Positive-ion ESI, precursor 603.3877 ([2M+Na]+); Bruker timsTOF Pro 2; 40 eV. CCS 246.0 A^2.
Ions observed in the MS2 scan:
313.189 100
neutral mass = 290.1994
formula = C17H26N2O2
